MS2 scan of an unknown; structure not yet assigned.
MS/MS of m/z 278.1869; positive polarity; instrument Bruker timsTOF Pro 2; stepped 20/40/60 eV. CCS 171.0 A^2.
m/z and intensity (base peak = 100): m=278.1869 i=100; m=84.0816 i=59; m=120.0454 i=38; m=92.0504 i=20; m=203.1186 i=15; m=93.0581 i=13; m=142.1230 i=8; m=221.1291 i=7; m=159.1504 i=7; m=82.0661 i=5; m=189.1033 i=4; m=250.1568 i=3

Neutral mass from [M+H]+: 278.1869 - 1.0073 = 277.1796 Da.
Searched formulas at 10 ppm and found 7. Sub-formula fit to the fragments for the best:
C12H24FN3O3 -2.0 ppm, 78%
C15H23N3O2 +2.2 ppm, 100%
C10H24ClN7 +5.2 ppm, 77%
C8H20FN9O +7.7 ppm, 77%
C15H23N3O2 explains the most fragment signal, so it is taken as the formula (+2.2 ppm, 6 rings plus double bonds).
Diagnostic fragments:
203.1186 C12H15N2O+, loss of C3H9NO
189.1033 C11H13N2O+, loss of C4H11NO
159.1504 C8H19N2O+, loss of C7H5NO
142.1230 C8H16NO+, loss of C7H8N2O
120.0454 C7H6NO+, loss of C8H18N2O
93.0581 C6H7N+, loss of C9H17N2O2
92.0504 C6H6N+, loss of C9H18N2O2
84.0816 C5H10N+, loss of C10H14N2O2
82.0661 C5H8N+, loss of C10H16N2O2
Bond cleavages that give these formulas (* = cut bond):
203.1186 *C1CCN(C(=O)Cc2cccnc2)C1C
159.1504 *N1CCC(N(C)CCO)C1C
142.1230 *CCC(C(*)C)N(C)CCO
120.0454 *C(=O)Cc1cccnc1
We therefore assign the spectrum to CC1C(N(C)CCO)CCN1C(=O)Cc1cccnc1, a compound of formula C15H23N3O2.
